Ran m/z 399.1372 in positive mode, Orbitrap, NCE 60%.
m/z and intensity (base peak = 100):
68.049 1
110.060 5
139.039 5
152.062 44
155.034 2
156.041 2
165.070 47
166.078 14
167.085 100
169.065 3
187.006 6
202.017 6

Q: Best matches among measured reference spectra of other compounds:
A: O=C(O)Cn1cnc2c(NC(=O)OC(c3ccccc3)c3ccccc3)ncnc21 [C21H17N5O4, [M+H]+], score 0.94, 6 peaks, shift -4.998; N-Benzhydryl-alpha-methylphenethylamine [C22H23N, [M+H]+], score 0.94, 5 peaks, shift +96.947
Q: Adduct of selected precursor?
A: [M+H]+
Q: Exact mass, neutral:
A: 398.1300
Q: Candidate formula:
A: C21H22N2O4S
Q: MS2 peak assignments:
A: 187.006 C7H7O4S+; 167.085 C13H11+; 166.078 C13H10+; 165.070 C13H9+; 152.062 C12H8+
Q: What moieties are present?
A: amide; sulfonamide; benzene ring; furan
Q: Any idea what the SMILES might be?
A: Cc1oc(C)c(S(N)(=O)=O)c1C(=O)N(C)Cc1ccccc1-c1ccccc1
